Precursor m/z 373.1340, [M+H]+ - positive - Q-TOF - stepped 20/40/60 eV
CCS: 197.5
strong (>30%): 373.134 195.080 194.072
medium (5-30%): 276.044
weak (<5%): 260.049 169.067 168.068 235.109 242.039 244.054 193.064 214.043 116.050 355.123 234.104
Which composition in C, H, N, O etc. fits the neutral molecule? C18H20N4O3S. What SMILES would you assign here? CC1CN(S(=O)(=O)c2cccc(-c3cn4cccnc4n3)c2)CC(C)O1.
